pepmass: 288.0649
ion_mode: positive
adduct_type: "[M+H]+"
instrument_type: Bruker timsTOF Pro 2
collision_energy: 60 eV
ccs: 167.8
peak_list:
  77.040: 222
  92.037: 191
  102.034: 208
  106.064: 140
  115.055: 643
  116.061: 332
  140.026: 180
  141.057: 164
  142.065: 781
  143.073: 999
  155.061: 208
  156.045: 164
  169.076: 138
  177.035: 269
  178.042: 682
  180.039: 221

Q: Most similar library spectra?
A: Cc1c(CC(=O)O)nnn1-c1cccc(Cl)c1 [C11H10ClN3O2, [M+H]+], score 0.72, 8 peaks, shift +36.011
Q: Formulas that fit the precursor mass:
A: C13H10ClN5O (+0.8 ppm), C13H9F4NO2 (+2.4 ppm), C8H18NO6PS (-5.6 ppm), C8H10FN7O2S (-8.5 ppm); 44 CHNOPSFCl formulas within 10 ppm
Q: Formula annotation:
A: C13H10ClN5O
Q: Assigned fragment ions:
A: 140.026 C7H7ClN+, 102.034 C7H4N+, 77.040 C6H5+
Q: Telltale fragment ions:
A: 77.040 = phenyl
Q: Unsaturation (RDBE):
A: 11
Q: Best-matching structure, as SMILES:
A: Cc1cc(Cl)ccc1NC(=O)c1ccc2nnnn2c1
